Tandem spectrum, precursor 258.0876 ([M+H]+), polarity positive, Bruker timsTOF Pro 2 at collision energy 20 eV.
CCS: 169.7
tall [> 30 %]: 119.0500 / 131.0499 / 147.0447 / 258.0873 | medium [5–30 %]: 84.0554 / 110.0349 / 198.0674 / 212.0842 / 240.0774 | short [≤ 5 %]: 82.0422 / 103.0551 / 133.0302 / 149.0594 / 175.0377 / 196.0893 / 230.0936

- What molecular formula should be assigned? C13H11N3O3
- Structural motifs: lactone; amide; benzene ring; pyrazole
- Compound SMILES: O=C1OC(C(=O)Nc2cn[nH]c2)Cc2ccccc21
